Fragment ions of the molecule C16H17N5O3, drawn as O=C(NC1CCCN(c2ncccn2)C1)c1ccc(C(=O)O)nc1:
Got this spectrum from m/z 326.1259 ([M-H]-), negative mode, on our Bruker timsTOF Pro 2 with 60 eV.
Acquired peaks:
strong (>30%): 78.0355 [C5H4N-] 94.0410 [C4H4N3-]
medium (5-30%): 108.0575 [C5H6N3-]
weak (<5%): 92.0240 [C4H2N3-] 120.0436
